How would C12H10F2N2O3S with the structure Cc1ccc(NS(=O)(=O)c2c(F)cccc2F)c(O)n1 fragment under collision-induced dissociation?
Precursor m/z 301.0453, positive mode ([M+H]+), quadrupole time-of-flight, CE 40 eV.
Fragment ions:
(95.061,19) C5H7N2+,(96.068,12) C5H8N2+,(124.064,100) C6H8N2O+
CCS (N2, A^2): 156.6
